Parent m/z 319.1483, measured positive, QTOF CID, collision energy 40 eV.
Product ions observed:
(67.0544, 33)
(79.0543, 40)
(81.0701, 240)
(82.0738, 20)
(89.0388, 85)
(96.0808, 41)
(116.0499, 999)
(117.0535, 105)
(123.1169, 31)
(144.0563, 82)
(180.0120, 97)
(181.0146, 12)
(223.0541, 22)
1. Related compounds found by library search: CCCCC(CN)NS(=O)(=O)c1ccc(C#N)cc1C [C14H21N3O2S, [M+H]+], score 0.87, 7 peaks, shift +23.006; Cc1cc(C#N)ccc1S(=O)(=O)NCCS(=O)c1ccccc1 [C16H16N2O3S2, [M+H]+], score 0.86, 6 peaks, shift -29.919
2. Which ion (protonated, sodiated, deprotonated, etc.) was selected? [M+H]+
3. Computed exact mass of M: 318.1402
4. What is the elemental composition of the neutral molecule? C17H22N2O2S
5. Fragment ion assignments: 180.0120 C8H6NO2S+; 116.0499 C8H6N+; 96.0808 C6H10N+; 89.0388 C7H5+; 81.0701 C6H9+
6. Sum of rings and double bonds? 8
7. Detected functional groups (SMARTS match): nitrile; sulfonamide; benzene ring; pyrrolidine
8. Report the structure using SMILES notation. Cc1ccc(C#N)cc1S(=O)(=O)N1C(C)CC2CCCCC21
